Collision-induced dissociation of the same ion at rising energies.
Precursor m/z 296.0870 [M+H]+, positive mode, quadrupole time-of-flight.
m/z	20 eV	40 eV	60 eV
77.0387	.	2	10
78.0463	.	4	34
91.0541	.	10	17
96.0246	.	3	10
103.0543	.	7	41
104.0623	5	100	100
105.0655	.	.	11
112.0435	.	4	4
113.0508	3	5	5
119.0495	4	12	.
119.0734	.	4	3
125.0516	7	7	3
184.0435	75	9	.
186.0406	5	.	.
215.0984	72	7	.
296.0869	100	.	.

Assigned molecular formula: C13H14FN3O2S. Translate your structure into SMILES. NS(=O)(=O)Cc1ccc(CNc2ncccc2F)cc1.
